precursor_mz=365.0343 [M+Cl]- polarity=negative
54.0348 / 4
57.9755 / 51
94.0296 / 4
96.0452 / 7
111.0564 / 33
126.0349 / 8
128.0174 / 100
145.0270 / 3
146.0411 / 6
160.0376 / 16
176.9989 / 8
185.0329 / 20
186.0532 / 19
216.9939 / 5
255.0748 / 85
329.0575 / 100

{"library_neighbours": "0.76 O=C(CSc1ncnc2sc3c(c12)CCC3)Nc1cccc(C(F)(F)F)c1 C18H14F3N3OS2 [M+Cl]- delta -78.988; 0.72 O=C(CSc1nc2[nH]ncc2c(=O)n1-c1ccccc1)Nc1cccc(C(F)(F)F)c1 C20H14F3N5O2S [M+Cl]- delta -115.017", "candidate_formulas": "C14H13F3N2O2S (-0.3 ppm), C17H12F2N2OS (+3.2 ppm), C17H15FN2S2 (-3.5 ppm), C10H20FN2O3PS2 (+3.6 ppm), C11H14F4N2O3S (-3.7 ppm); 50 CHNOPSFCl formulas within 5 ppm", "formula": "C14H13F3N2O2S", "fragments": "329.0575 C14H12F3N2O2S-; 216.9939 C9H4F3OS-; 186.0532 C9H7F3N-; 160.0376 C7H5F3N-; 128.0174 C5H6NOS-; 96.0452 C5H6NO-; 57.9755 CNS-; 54.0348 C3H4N-", "groups": "amide; thioether; benzene ring; trifluoromethyl", "smiles": "Cc1nc(SCC(=O)Nc2cccc(C(F)(F)F)c2)oc1C", "name": "2-[(4,5-dimethyl-1,3-oxazol-2-yl)sulfanyl]-N-[3-(trifluoromethyl)phenyl]acetamide", "instrument": "Orbitrap ID-X, MSn scans merged into one pseudo-MS2", "collision_energy": "stepped or merged NCE 15/20/40/60"}
